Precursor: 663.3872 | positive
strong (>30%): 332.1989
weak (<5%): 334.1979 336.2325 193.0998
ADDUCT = [2M+H]+
NEUTRAL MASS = 331.1896
FORMULA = C18H25N3O3
SMILES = C1COCCC12C(O)CC2NC(=O)c1ccc(NCC2CC2)nc1
INSTRUMENT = Bruker timsTOF Pro 2
COLLISION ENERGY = 20 eV
CCS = 275.1
